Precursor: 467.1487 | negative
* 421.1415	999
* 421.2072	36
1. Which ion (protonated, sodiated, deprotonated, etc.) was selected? [M+HCOO]-
2. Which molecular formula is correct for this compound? C21H19FN6O3
3. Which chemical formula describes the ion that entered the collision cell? C22H20FN6O5-
4. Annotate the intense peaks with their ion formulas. 421.1415 C21H18FN6O3-
5. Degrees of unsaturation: 15
6. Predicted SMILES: OCCNc1nc(NCc2ccc3c(c2)OCO3)nc2c1cnn2-c1ccc(F)cc1
7. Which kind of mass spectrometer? Orbitrap ID-X
8. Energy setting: NCE 15%
